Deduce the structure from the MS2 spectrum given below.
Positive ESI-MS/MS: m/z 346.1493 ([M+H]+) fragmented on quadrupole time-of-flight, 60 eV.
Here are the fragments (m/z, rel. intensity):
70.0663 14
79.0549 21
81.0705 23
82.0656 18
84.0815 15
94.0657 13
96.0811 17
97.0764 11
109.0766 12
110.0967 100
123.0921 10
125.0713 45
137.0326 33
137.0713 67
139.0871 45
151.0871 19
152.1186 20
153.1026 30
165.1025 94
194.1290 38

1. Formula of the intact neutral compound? C14H18F3N5O2
2. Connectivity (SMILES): Cc1nnc(C2CCCN(Cc3nc(CC(F)(F)F)no3)C2C)o1
